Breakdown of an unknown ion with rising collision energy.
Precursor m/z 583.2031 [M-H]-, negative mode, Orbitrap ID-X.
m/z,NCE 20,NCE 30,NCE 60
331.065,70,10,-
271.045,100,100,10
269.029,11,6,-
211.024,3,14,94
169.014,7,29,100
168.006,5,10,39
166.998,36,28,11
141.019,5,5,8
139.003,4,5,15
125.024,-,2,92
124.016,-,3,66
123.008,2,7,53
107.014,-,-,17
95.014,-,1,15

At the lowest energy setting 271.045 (C11H11O8-) is the base peak; at the highest, 169.014 (C7H5O5-) is.
fragments	331.065 C13H15O10-; 271.045 C11H11O8-; 269.029 C11H9O8-; 211.024 C9H7O6-; 169.014 C7H5O5-; 168.006 C7H4O5-; 166.998 C7H3O5-; 139.003 C6H3O4-
formula	C27H36O14
smiles	CC(C)(O)C=C1C(=O)C(C)(C)C(=O)C(C)(C)C1(O)OC1OC(COC(=O)c2cc(O)c(O)c(O)c2)C(O)C(O)C1O
